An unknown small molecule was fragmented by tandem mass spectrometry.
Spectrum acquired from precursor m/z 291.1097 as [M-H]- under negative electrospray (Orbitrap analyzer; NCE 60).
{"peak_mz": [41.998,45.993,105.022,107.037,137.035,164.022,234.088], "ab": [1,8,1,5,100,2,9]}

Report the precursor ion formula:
C13H15N4O4-
Label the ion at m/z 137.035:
C6H5N2O2-
Q: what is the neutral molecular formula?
C13H16N4O4
SMILES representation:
NCC(=O)N1CCCC1C(=O)Nc1ccc([N+](=O)[O-])cc1
Compound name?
Glycyl-N-(4-nitrophenyl)-L-prolinamide
